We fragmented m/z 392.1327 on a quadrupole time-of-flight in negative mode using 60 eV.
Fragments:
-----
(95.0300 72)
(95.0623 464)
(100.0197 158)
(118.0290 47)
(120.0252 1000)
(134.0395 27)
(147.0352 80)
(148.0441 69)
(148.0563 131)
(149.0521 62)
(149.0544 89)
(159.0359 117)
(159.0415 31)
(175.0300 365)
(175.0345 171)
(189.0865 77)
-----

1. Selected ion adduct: [M-H]-
2. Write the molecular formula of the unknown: C21H17F2N5O
3. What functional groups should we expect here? amide, benzene ring, pyrazole, aryl fluoride
4. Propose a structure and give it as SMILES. Cc1nn(-c2ccc(F)cc2)c(C)c1C(=O)Nc1cnn(-c2ccccc2F)c1
